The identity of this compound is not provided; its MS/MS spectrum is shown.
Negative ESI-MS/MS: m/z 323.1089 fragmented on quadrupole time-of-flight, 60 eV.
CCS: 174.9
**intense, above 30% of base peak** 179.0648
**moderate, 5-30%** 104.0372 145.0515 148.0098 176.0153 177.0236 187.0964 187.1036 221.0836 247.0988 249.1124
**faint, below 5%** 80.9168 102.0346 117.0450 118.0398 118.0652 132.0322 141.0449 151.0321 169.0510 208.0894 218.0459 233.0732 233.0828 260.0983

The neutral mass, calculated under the [M-H]- assumption, is 323.1089 + 1.0073 = 324.1162 Da.
The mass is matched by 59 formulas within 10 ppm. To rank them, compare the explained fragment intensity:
C14H18FN4O2P +3.2 ppm, 98%
C13H17FN6OS -2.1 ppm, 97%
C15H20N2O4S +5.5 ppm, 97%
C16H16N6S +1.4 ppm, 96%
C13H14F2N6O2 +4.8 ppm, 95%
Fragment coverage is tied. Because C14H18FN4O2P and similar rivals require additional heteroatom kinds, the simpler C16H16N6S is chosen (+1.4 ppm; RDBE 12).
Assign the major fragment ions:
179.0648 C9H11N2S-, loss of C7H4N4
177.0236 C7H5N4S-, loss of C9H10N2
176.0153 C7H4N4S-, loss of C9H11N2
148.0098 C7H4N2S-, loss of C9H11N4
145.0515 C7H5N4-, loss of C9H10N2S
117.0450 C7H5N2-, loss of C9H10N4S
104.0372 C6H4N2-, loss of C10H11N4S
Likely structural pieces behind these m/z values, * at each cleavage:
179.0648 *Sc1ncnc2c1CCCCC2
177.0236 *Sc1nnc(-c2ccncc2)[nH]1
176.0153 *Sc1nnc(-c2ccncc2)[nH]1
145.0515 *c1nnc(-c2ccncc2)[nH]1
Output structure c1cnccc1-c1nnc(Sc2ncnc3c2CCCCC3)[nH]1, formula C16H16N6S.
